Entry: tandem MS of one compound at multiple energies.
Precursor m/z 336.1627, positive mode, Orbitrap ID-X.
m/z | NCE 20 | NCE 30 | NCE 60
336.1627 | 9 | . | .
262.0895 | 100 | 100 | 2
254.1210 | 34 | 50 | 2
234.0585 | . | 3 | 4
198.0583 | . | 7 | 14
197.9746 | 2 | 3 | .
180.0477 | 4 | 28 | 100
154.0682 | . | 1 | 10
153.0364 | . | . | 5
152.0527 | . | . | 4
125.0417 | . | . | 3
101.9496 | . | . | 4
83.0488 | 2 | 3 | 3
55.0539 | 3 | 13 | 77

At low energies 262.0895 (C14H16NO2S+) dominates the spectrum; 180.0477 (C9H10NOS+) does so at high energies.
{"adduct": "[M+H]+", "formula": "C18H25NO3S", "smiles": "CCCCOC(=O)c1c(NC(=O)C2CCC2)sc2c1CCCC2"}
